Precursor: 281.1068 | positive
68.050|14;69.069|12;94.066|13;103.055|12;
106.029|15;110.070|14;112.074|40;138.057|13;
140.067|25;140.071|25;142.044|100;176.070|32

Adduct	[M+H]+
Formula	C12H16N4O2S
Precursor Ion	C12H17N4O2S+
Fragments	142.044 C5H8N3S+; 140.071 C7H10NO2+; 112.074 C6H10NO+
Rdbe	7
Smiles	CC1CC(C(=O)Nc2nc(C3CC3)ns2)CC(=O)N1
Instrument	Bruker timsTOF Pro 2
Collision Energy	40 eV
Ccs	163.6
